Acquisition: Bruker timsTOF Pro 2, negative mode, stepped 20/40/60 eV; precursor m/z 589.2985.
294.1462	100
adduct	[2M-H]-
neutral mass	295.1532
formula	C14H21N3O4
precursor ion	C28H41N6O8-
